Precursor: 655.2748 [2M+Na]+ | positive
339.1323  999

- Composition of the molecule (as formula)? C17H20N2O4
- MS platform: Bruker timsTOF Pro 2
- Collision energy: 40 eV
- Collision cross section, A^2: 264.6
